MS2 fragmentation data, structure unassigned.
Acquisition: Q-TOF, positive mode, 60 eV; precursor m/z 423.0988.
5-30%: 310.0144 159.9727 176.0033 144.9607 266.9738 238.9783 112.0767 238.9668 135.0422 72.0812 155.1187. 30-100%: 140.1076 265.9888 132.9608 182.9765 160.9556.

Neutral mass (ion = [M+H]+): 423.0988 - 1.0073 = 422.0915 Da.
Formula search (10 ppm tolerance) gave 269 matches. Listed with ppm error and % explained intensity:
C11H19F4N6O3PS +0.5 ppm, 100%
C19H20Cl2N4O3 +0.7 ppm, 100%
C18H20ClN4O4P +1.1 ppm, 100%
Tie-break: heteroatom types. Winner C19H20Cl2N4O3 (+0.7 ppm, RDBE 11); runner-up C18H20ClN4O4P needs more element kinds.
What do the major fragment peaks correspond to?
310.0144 C13H10Cl2N3O2+, loss of C6H11NO
266.9738 C11H5Cl2N2O2+, loss of C8H16N2O
265.9888 C11H6Cl2N3O+, loss of C8H15NO2
160.9556 C6H3Cl2O+, loss of C13H18N4O2
144.9607 C6H3Cl2+, loss of C13H18N4O3
140.1076 C8H14NO+, loss of C11H7Cl2N3O2
132.9608 C5H3Cl2+, loss of C14H18N4O3
Result: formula C19H20Cl2N4O3, SMILES c1(Cl)cccc(Oc2ccc(C(=O)N3CCN(CC)C(=O)C3(C)C)nn2)c1Cl
